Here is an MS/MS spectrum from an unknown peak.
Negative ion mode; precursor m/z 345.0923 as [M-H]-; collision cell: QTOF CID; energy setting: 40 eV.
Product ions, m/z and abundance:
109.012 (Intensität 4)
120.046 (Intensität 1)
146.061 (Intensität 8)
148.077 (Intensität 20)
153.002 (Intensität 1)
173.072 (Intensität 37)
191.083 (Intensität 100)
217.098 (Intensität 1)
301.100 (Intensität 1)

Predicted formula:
C17H18N2O4S
Functional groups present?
carboxylic acid, amide, pyridine, thiophene
Structure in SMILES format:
c1csc(C(CC(=O)O)NC(=O)c2cc3c([nH]c2=O)CCCC3)c1
